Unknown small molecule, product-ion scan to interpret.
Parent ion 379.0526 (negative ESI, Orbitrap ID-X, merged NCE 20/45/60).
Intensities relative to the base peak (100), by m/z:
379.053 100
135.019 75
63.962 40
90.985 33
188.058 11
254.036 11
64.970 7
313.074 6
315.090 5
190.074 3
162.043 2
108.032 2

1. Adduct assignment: [M-H]-
2. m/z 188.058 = C10H8N2O2-
3. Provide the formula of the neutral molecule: C17H17ClN2O4S
4. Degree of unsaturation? 10
5. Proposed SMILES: O=C(Nc1ccc(=O)n(Cc2ccccc2Cl)c1)C1CCS(=O)(=O)C1
